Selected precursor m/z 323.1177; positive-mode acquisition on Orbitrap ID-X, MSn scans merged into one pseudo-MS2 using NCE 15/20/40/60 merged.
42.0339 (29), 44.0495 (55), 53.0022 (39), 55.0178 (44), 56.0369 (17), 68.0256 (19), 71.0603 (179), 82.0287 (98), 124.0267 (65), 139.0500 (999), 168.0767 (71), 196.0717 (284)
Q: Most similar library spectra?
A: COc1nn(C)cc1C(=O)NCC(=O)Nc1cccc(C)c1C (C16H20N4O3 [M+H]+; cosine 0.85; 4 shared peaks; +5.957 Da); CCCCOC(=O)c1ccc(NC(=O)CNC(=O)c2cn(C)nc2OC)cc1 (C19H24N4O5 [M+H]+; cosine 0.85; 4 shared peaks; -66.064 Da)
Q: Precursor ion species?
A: [M+H]+
Q: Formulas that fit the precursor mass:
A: C15H24Cl2O3 (+0.5 ppm), C14H18N4O3S (+1.4 ppm), C13H20ClFN2O4 (+2.7 ppm); 28 CHNOPSFCl formulas within 5 ppm
Q: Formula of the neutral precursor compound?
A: C14H18N4O3S
Q: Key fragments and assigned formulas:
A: 196.0717 C8H10N3O3+; 168.0767 C7H10N3O2+; 139.0500 C6H7N2O2+; 82.0287 C4H4NO+; 71.0603 C3H7N2+
Q: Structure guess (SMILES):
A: O(C)c1nn(C)cc1C(=O)NCC(=O)NCCc1cccs1
